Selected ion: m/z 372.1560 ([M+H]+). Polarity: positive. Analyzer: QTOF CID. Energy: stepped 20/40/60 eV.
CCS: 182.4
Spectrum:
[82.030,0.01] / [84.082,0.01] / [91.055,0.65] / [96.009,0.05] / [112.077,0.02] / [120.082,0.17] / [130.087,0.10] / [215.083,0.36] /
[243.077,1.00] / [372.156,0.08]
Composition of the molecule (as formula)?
C19H21N3O5
Substructure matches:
carboxylic acid; amide; benzene ring; piperidine; pyrimidine
What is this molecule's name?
1-[2-(3-benzyl-2,6-dioxo-1,2,3,6-tetrahydropyrimidin-1-yl)acetyl]piperidine-3-carboxylic acid
SMILES:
O=C(O)C1CCCN(C(=O)Cn2c(=O)ccn(Cc3ccccc3)c2=O)C1
